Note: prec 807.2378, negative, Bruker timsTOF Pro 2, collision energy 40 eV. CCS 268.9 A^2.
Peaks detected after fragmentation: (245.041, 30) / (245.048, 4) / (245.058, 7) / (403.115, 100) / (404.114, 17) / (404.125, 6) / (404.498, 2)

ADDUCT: [2M-H]-
NEUTRAL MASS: 404.1228
FORMULA: C20H24N2O3S2
FRAGMENTS: 403.115 C20H23N2O3S2-
SMILES: O=C(Cc1ccc2c(c1)CCC2)N1CCC(NS(=O)(=O)c2cccs2)CC1
